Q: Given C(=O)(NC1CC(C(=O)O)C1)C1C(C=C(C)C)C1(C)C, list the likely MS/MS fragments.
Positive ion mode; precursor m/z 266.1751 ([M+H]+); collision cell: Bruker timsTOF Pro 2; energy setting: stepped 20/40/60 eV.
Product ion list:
266.1749 89 C15H24NO3+
248.1634 12 C15H22NO2+
151.1119 25 C10H15O+
142.0499 24 C6H8NO3+
125.1325 27 C9H17+
124.0394 100 C6H6NO2+
123.1168 39 C9H15+
99.0441 6 C5H7O2+
98.0599 4 C5H8NO+
93.0700 4 C7H9+
83.0853 9 C6H11+
81.0694 27 C6H9+
81.0331 5 C5H5O+
79.0537 7 C6H7+
69.0696 28 C5H9+
68.0495 4 C4H6N+
